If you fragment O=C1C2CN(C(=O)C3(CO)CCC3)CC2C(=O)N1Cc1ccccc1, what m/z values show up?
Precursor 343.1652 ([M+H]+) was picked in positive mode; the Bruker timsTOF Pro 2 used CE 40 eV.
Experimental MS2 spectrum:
91.0555	100
231.1137	25
153.0665	14
297.1599	10
96.0453	8
95.0500	6
202.0863	3
257.0926	3
124.0400	2
CCS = 171.6
